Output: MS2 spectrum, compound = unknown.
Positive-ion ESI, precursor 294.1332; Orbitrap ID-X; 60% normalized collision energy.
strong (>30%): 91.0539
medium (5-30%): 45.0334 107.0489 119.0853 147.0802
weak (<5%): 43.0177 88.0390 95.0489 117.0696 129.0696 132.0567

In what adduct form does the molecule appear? [M+H]+
Which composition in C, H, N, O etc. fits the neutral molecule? C15H19NO5
Give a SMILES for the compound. COC(=O)COCC(=O)NC1CC(C)Oc2ccccc21
